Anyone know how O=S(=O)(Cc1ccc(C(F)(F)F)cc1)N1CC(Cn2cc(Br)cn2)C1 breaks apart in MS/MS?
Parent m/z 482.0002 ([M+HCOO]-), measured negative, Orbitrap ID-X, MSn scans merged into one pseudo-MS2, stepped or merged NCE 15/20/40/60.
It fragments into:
44.998|6; 47.967|6; 63.962|15; 64.970|4; 77.965|4; 78.919|4
144.941|16; 159.043|100; 166.048|4; 186.054|5; 223.004|2; 435.994|47
